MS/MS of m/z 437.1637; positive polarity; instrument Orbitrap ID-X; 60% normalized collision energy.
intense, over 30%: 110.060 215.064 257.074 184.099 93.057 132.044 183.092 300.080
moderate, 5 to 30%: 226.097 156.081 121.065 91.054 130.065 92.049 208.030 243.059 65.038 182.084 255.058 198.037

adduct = [M+H]+
formula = C23H24N4O3S
smiles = COc1ccccc1CNC(=O)CSc1nc(=O)n(Cc2ccccn2)c2c1CCC2
